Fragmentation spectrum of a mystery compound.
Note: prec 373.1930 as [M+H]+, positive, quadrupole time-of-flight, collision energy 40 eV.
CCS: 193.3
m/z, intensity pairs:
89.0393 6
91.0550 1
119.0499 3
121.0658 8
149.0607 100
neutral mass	372.1849
precursor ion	C21H26FN2O3+
formula	C21H25FN2O3
groups	amide; methoxy; tertiary amine; benzene ring; morpholine; aryl fluoride
smiles	COCc1cccc(C(=O)NCC(c2ccc(F)cc2)N2CCOCC2)c1
